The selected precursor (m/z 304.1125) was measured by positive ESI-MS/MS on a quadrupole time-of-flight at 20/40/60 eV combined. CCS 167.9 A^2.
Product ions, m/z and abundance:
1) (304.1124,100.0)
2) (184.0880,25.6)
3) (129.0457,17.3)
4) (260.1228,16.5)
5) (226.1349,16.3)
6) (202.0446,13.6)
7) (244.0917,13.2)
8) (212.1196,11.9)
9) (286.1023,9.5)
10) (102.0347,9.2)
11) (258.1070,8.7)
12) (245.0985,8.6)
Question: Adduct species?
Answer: [M+H]+
Question: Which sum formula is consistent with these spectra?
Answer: C15H17N3O2S
Question: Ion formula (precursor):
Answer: C15H18N3O2S+
Question: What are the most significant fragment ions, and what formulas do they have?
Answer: 260.1228 C14H18N3S+, 244.0917 C13H14N3S+, 202.0446 C10H8N3S+, 184.0880 C11H10N3+, 129.0457 C8H5N2+
Question: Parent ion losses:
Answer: CO2 (carbon dioxide) to 260.1228, C2H4O2 (acetic acid) to 244.0917
Question: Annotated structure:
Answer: O=C(O)CSc1nc2ccccc2nc1N1CCCCC1
